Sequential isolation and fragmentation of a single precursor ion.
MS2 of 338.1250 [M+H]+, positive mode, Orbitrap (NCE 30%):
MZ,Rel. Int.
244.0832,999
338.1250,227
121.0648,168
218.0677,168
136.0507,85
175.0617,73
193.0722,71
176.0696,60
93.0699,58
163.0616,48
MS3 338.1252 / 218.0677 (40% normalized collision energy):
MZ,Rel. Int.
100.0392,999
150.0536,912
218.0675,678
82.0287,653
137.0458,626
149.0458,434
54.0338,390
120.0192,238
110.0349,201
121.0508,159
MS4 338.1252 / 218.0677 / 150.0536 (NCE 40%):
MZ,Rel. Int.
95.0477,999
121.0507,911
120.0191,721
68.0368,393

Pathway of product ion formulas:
C17H16N5O3+, minus C8H8O gives C9H8N5O2+, minus C3H2NO gives C6H6N4O+
1. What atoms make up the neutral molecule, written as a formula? C17H15N5O3
2. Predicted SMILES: O=c1c2cnn(CCOc3ccccc3)c2ncn1Cc1ccon1
